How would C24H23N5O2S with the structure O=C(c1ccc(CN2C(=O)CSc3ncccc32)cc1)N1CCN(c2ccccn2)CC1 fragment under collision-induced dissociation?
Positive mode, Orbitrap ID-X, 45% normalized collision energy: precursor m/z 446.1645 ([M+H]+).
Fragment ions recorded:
{"peak_list": [[118.0414, 7], [162.1027, 3], [227.0641, 6], [255.0589, 8], [283.0539, 100]]}
